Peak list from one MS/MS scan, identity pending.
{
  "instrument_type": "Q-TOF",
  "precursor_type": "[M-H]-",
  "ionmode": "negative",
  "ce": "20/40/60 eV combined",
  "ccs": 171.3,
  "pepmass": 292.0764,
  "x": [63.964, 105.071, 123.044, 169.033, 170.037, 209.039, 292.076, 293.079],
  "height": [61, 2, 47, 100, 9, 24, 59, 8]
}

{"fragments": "169.033 C8H9O2S-; 63.964 O2S-", "formula": "C13H15N3O3S", "rdbe": "8", "smiles": "Cc1cccc(CS(=O)(=O)Nc2noc(C3CC3)n2)c1", "name": "N-(5-cyclopropyl-1,2,4-oxadiazol-3-yl)-1-(3-methylphenyl)methanesulfonamide"}
